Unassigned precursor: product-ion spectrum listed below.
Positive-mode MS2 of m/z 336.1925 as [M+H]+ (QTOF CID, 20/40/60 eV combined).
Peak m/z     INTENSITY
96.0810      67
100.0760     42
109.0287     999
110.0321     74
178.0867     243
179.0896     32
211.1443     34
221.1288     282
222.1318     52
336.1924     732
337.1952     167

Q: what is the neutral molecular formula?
C17H25N3O4
Moieties:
amide; tertiary amine; piperidine; morpholine; furan
Q: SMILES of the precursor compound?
Cc1occc1C(=O)NC1CCN(CC(=O)N2CCOCC2)CC1
Which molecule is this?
2-methyl-N-{1-[2-(morpholin-4-yl)-2-oxoethyl]piperidin-4-yl}furan-3-carboxamide
